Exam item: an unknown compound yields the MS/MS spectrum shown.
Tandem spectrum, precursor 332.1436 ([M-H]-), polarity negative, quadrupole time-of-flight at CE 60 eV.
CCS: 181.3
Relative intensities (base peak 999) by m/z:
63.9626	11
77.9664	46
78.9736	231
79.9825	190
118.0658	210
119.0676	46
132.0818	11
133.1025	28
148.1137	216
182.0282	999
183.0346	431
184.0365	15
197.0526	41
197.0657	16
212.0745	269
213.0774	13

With [M-H]- as the ion type, we get M = 332.1436 + 1.0073 = 333.1509.
Candidates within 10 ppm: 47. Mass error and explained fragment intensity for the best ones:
C17H23N3O2S -0.7 ppm, 98%
C14H24FN3O3S -4.1 ppm, 97%
C18H24NO3P +4.5 ppm, 95%
C15H28NO3PS -5.6 ppm, 97%
C16H28ClNO2S -6.2 ppm, 97%
Assigned: C17H23N3O2S; ppm error -0.7; rings + double bonds 8.
Assigned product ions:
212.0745 C10H14NO2S-, loss of C7H8N2
197.0526 C9H11NO2S-, loss of C8H11N2
182.0282 C8H8NO2S-, loss of C9H14N2
79.9825 H2NO2S-, loss of C17H20N2
78.9736 HNO2S-, loss of C17H21N2
77.9664 NO2S-, loss of C17H22N2
Formula C17H23N3O2S - structure CCC(C)c1ccc(S(=O)(=O)NC(C)c2nccnc2C)cc1.
